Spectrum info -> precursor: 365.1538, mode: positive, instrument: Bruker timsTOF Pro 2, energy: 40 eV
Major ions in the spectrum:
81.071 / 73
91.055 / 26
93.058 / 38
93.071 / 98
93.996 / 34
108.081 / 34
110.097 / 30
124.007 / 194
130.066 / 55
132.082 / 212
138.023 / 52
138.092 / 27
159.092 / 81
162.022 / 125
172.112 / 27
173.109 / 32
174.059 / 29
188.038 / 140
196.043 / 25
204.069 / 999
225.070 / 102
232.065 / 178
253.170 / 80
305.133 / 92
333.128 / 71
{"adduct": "[M+H]+", "neutral_mass": "364.1457", "precursor_ion": "C18H25N2O4S+", "fragments": "232.065 C9H14NO4S+, 204.069 C8H14NO3S+, 132.082 C9H10N+", "formula": "C18H24N2O4S", "rdbe": "8", "groups": "ester; methoxy; sulfonamide; benzene ring; piperidine", "smiles": "COC(=O)C1CC2CCC1N(S(=O)(=O)N1CCc3ccccc3C1)C2"}
